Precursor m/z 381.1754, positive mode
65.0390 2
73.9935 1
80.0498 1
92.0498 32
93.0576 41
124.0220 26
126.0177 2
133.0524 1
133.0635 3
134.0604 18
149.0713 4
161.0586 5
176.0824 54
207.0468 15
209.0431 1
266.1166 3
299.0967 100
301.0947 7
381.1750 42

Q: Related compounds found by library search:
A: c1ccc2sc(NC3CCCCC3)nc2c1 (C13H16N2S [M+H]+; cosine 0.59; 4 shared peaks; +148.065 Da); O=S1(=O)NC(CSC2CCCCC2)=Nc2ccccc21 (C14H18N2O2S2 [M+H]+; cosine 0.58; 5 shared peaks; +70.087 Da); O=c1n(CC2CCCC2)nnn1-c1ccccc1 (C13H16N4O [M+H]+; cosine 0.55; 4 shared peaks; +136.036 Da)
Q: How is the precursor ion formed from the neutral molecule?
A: [M+H]+
Q: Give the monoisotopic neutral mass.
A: 380.1671
Q: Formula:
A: C21H24N4OS
Q: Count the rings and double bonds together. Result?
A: 12
Q: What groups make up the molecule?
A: methoxy, thioether, benzene ring, pyridine
Q: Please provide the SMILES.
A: COc1ccc(-c2nnc(SCc3cccnc3)n2C2CCCCC2)cc1
Q: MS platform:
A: Bruker timsTOF Pro 2
Q: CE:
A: 20/40/60 eV combined
Q: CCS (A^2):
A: 193.8
